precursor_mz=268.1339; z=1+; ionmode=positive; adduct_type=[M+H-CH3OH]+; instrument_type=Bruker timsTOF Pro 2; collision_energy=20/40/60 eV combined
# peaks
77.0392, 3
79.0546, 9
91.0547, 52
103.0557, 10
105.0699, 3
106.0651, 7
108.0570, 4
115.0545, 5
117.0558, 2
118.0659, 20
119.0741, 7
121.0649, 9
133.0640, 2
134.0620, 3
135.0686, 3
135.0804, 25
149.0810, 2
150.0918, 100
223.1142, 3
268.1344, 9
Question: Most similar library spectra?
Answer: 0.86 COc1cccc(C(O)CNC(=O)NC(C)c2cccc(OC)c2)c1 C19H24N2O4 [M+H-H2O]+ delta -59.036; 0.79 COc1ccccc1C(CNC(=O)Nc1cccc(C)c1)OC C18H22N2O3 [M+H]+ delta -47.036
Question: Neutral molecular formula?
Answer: C18H21NO3
Question: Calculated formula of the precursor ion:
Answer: C17H18NO2+
Question: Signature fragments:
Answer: 121.0649 = methoxybenzyl, 91.0547 = benzyl/tropylium
Question: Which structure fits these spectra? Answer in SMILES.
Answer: COc1ccc(CCNC(=O)C(OC)c2ccccc2)cc1
